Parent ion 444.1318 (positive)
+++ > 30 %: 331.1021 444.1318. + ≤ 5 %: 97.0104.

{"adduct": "[M+H]+", "candidate_formulas": "C22H22ClN3O5 (-0.6 ppm), C21H22FN5OS2 (-1.0 ppm), C16H31ClN3O3PS2 (+2.8 ppm), C16H26FNO10S (-3.7 ppm), C19H29Cl2F2NO2S (-4.3 ppm); 125 CHNOPSFCl formulas within 5 ppm", "formula": "C21H22FN5OS2", "smiles": "O=C(CSc1cc(N2CCN(c3ccccc3F)CC2)ncn1)NCc1cccs1", "instrument": "Orbitrap ID-X", "collision_energy": "NCE 20"}
